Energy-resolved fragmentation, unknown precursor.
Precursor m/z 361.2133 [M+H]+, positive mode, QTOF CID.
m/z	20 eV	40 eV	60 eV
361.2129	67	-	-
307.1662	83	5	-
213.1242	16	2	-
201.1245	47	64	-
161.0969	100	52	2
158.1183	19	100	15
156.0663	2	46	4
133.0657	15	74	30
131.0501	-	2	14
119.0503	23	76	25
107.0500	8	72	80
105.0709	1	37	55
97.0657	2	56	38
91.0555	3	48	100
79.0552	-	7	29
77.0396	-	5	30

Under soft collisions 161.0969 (C11H13O+) leads; under hard collisions 91.0555 (C7H7+) leads.
Fragments	307.1662 C16H23N2O4+; 213.1242 C10H17N2O3+; 201.1245 C9H17N2O3+; 161.0969 C11H13O+; 158.1183 C8H16NO2+; 156.0663 C7H10NO3+; 133.0657 C9H9O+; 131.0501 C9H7O+
Formula	C20H28N2O4
Smiles	O=C(NCc1ccccc1OCC1CC1)N1CCOC2(CCOCC2)C1
